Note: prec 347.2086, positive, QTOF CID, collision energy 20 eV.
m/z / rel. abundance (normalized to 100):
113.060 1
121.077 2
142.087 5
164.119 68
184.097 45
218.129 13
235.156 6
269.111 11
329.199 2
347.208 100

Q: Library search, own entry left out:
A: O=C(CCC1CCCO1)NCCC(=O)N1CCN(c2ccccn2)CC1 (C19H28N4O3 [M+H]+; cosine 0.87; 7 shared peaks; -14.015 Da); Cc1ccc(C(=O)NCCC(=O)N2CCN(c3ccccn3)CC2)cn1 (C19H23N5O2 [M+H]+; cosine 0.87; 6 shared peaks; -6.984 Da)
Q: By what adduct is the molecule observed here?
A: [M+H]+
Q: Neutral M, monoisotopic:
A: 346.2005
Q: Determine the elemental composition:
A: C18H26N4O3
Q: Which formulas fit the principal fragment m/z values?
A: 218.129 C12H16N3O+; 184.097 C9H14NO3+; 164.119 C9H14N3+
Q: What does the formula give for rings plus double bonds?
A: 8
Q: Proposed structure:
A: O=C(CC1CCCO1)NCCC(=O)N1CCN(c2ccccn2)CC1
Q: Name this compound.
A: N-{3-oxo-3-[4-(pyridin-2-yl)piperazin-1-yl]propyl}-2-(oxolan-2-yl)acetamide
